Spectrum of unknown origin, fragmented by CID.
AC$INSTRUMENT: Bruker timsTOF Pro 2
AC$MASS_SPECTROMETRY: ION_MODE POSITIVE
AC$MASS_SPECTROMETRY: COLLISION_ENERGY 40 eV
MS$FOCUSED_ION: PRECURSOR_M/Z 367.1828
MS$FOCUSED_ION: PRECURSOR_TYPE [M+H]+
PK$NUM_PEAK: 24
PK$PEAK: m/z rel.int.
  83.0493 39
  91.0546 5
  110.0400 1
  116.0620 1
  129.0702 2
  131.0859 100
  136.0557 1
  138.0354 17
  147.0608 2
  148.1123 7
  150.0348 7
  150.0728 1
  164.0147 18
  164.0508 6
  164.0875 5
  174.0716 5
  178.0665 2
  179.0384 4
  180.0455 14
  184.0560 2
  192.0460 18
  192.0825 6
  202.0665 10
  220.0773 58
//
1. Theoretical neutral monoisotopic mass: 366.1744
2. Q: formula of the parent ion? C22H24FN2O2+
3. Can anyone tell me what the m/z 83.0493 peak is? C5H7O+
4. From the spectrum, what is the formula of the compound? C22H23FN2O2
5. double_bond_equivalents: 12
6. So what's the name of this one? 5-fluoro-2-(2-methylcyclopropaneamido)-N-(1,2,3,4-tetrahydronaphthalen-2-yl)benzamide
7. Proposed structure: CC1CC1C(=O)Nc1ccc(F)cc1C(=O)NC1CCc2ccccc2C1
